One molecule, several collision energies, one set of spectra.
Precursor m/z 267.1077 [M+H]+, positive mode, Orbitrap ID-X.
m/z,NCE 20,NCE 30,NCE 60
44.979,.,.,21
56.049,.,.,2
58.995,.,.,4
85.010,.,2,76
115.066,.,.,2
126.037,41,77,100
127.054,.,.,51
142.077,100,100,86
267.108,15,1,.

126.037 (C6H8NS+) becomes the base peak at high energy, while 142.077 (C6H9FN3+) holds that role at low energy.
fragments: 142.077 C6H9FN3+, 126.037 C6H8NS+
formula: C12H15FN4S
smiles: CCc1ncnc(NCc2sc(C)nc2C)c1F
